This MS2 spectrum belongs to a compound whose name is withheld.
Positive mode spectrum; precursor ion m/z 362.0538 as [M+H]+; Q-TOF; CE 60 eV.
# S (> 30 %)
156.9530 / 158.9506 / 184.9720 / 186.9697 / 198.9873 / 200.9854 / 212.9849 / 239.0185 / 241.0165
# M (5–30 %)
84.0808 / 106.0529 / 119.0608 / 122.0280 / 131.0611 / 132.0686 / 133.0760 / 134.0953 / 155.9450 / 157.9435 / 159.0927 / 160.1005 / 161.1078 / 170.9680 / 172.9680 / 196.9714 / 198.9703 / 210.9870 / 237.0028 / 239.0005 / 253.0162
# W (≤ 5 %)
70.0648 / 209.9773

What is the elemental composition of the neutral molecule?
C13H20BrN3O2S
Structure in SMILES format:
CN(CC1CCCN(c2cncc(Br)c2)C1)S(C)(=O)=O
